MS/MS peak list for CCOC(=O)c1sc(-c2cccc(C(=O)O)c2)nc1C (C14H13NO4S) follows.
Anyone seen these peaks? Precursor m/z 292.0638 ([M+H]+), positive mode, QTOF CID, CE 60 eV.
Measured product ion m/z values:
Ion m/z = 70.996 73.011 77.039 102.035 104.051 115.056 121.012 140.050 141.058 147.027 148.039 159.015 165.001 172.022 173.030 174.038 176.053 202.033 218.027 220.044
Abundance = 8 9 18 7 100 7 14 14 8 30 74 16 16 9 17 68 19 7 16 19
CCS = 168.1
